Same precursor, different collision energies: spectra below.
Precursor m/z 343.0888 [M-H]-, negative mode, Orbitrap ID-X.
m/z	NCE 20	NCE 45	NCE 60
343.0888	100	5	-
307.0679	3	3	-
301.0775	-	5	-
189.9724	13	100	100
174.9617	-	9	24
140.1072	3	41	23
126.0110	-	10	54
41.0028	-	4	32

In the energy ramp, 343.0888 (C15H20ClN2O3S-) starts as the base peak and 189.9724 (C6H5ClNO2S-) ends as it.
Dominant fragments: 189.9724 C6H5ClNO2S-, 140.1072 C8H14NO-, 41.0028 C2HO-. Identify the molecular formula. C15H21ClN2O3S. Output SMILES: CC1CCN(C(=O)CCNS(=O)(=O)c2ccc(Cl)cc2)CC1.
